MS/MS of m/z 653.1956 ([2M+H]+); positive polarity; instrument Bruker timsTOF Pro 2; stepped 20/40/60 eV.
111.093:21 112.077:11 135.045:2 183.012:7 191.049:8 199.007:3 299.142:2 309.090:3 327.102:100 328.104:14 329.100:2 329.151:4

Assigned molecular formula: C14H18N2O5S
Which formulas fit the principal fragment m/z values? 309.090 C14H17N2O4S+; 183.012 C8H7O3S+; 112.077 C6H10NO+; 111.093 C6H11N2+
Candidate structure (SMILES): O=C1CCCN1CCNS(=O)(=O)c1ccc2c(c1)OCCO2
